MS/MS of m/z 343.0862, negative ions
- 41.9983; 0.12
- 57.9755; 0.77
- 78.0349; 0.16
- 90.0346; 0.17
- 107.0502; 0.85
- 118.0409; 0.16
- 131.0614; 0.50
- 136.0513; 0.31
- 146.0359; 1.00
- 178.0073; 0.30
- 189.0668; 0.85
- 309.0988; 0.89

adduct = [M-H]-
neutral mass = 344.0943
formula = C16H16N4O3S
diagnostic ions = 41.9983 = cyanate
smiles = Cc1cccc(OCC(=O)NC(=S)NNC(=O)c2ccncc2)c1
instrument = Orbitrap ID-X, MSn scans merged into one pseudo-MS2
collision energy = NCE 20/30/40/60 merged
